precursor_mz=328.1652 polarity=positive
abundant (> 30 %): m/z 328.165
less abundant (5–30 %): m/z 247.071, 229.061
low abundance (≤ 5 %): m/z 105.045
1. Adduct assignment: [M+H]+
2. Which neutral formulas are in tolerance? C18H21N3O3 (-1.1 ppm), C11H27ClN5O2P (-3.6 ppm), C18H24ClF2N (+4.2 ppm); 18 CHNOPSFCl formulas within 5 ppm
3. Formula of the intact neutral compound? C18H21N3O3
4. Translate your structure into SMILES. COc1cc(=O)n(-c2ccccc2)nc1C(=O)N1CCC(C)CC1
5. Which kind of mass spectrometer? Orbitrap ID-X
6. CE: NCE 20
